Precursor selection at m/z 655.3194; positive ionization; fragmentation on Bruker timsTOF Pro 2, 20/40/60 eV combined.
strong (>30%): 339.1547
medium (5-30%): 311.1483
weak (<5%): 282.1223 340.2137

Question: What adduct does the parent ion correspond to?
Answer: [2M+Na]+
Question: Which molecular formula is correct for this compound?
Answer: C15H20N6O2
Question: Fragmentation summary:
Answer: 339.1547 C15H20N6NaO2+
Question: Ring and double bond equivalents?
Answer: 9
Question: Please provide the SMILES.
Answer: Cn1nnc(CNC(=O)N2Cc3ccccc3OC(C)(C)C2)n1
